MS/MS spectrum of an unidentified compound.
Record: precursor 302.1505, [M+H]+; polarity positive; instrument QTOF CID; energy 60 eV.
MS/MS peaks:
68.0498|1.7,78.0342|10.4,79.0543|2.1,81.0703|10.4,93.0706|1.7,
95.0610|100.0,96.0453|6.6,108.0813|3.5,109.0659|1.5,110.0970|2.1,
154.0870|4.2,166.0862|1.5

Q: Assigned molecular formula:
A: C16H19N3O3
Q: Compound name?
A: 3-(1,3-dioxo-octahydro-1H-isoindol-2-yl)-N-(pyridin-4-yl)propanamide
Q: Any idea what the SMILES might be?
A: C1(=O)C2CCCCC2C(=O)N1CCC(=O)Nc1ccncc1
